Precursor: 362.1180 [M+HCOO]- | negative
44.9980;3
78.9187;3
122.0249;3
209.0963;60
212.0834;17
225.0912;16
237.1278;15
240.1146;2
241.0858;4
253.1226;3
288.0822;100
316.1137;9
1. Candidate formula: C16H19N3O2S
2. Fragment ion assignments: 316.1137 C16H18N3O2S-, 288.0822 C14H14N3O2S-
3. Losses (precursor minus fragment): CH2O2 (formic acid from the adduct) to 316.1137
4. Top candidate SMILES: Cc1nc(Nc2ccc(S(C)(=O)=O)cc2)cc(C2CCC2)n1
5. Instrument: Orbitrap ID-X
6. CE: NCE 60%
